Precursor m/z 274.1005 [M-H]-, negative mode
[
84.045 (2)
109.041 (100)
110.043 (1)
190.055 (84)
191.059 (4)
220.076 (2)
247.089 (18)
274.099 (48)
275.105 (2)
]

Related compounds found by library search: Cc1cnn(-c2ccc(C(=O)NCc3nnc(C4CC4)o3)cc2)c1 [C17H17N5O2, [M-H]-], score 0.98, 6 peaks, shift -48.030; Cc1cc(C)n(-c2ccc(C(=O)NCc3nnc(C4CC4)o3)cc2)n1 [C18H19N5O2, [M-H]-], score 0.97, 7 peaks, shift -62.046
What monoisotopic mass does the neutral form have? 275.1070
Molecular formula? C14H14FN3O2
Which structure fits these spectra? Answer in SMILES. C1CC1c1nnc(CNC(=O)c2cc(C)cc(F)c2)o1
Instrument: Bruker timsTOF Pro 2
Which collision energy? stepped 20/40/60 eV
CCS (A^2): 169.6
